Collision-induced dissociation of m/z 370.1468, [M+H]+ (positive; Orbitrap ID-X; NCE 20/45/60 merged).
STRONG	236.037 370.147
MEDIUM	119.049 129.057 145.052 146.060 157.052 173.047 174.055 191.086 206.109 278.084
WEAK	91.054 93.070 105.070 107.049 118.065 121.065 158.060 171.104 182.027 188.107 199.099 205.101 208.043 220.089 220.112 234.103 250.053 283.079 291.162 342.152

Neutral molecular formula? C21H23NO3S
Annotated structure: CCCN1CC(c2ccc(S(C)(=O)=O)cc2)=C(c2ccc(C)cc2)C1=O
Can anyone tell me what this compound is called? Imrecoxib
